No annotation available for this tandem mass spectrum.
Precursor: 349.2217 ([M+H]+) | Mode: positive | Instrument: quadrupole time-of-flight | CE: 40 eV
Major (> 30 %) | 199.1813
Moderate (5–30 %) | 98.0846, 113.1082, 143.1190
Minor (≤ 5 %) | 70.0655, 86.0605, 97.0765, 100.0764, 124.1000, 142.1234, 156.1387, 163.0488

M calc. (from [M+H]+): 349.2217 - 1.0073 = 348.2144 Da
Formula: C16H27F3N4O, +2.1 ppm, RDBE 4 (one of 22 candidates at 10 ppm).
Assigned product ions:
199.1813 C11H23N2O+, loss of C5H5F3N2
163.0488 C6H6F3N2+, loss of C10H22N2O
143.1190 C7H15N2O+, loss of C9H13F3N2
142.1234 C8H16NO+, loss of C8H12F3N3
113.1082 C6H13N2+, loss of C10H15F3N2O
98.0846 C5H10N2+, loss of C11H18F3N2O
97.0765 C5H9N2+, loss of C11H19F3N2O
70.0655 C4H8N+, loss of C12H20F3N3O
Assigned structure CC(C)(C)C(O)CN1CCN(Cc2nccn2CC(F)(F)F)CC1; molecular formula C16H27F3N4O.
